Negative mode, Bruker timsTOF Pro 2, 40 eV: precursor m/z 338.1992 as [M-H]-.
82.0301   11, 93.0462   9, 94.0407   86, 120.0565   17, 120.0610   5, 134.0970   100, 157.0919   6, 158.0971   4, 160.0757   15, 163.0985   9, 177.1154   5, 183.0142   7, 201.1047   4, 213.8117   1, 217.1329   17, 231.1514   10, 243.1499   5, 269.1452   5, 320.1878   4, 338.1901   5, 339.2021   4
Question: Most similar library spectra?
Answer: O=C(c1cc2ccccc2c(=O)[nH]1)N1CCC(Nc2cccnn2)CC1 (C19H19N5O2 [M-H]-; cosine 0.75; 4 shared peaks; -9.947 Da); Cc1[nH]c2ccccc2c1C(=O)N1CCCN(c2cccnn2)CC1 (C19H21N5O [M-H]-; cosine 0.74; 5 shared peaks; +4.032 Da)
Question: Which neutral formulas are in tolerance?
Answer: C16H34FNOS2 (-0.3 ppm), C19H25N5O (+1.7 ppm), C14H25F4N5 (+5.5 ppm), C18H29NO5 (+5.6 ppm), C14H31FN3O3P (-6.6 ppm); 22 CHNOPSFCl formulas within 10 ppm
Question: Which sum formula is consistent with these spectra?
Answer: C19H25N5O
Question: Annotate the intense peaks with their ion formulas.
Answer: 120.0565 C6H6N3-; 94.0407 C4H4N3-; 82.0301 C4H4NO-
Question: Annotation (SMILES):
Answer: Cc1cc(C)c(NC(=O)CN2CCN(c3cnccn3)CC2)c(C)c1
